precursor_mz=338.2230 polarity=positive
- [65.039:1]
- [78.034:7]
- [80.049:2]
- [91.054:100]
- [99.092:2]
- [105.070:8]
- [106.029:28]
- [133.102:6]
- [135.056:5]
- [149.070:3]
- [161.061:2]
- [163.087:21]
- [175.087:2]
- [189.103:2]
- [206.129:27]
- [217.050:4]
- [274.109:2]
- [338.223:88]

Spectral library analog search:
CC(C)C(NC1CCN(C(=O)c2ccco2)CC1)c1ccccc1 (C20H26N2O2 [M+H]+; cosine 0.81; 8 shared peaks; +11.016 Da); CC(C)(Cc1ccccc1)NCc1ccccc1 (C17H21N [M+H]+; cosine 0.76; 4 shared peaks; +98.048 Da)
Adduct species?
[M+H]+
Chemical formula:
C21H27N3O
Best-matching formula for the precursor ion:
C21H28N3O+
What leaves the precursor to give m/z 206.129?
C10H12
Structure, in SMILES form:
CC(C)(CN1CCCN(C(=O)c2ccncc2)CC1)c1ccccc1
Instrument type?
Bruker timsTOF Pro 2
CE:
stepped 20/40/60 eV
Collision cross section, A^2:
179.0
